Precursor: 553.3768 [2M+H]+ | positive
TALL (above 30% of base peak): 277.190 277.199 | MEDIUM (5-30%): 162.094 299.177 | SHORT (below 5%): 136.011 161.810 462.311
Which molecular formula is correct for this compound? C16H24N2O2. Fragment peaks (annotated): 277.190 C16H25N2O2+. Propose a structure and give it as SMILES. c1(C(C)C)ccc(C(=O)N(C)CC2CCOC2)c(C)n1. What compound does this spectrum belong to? N,2-dimethyl-N-[(oxolan-3-yl)methyl]-6-(propan-2-yl)pyridine-3-carboxamide. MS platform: Bruker timsTOF Pro 2. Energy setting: 40 eV. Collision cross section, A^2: 236.5.
